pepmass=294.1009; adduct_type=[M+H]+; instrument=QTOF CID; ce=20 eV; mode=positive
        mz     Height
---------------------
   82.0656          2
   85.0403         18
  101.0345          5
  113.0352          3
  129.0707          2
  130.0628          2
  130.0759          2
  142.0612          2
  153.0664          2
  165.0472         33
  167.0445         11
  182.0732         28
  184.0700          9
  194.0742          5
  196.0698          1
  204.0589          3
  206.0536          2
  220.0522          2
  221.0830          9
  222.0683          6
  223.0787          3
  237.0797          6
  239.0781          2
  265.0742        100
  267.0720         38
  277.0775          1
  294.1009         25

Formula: C14H16ClN3O2
Groups: amide, urea, benzene ring, pyrrolidine, aryl chloride
Smiles: O=C1NCC(C(=O)N2CCCC2c2cccc(Cl)c2)N1
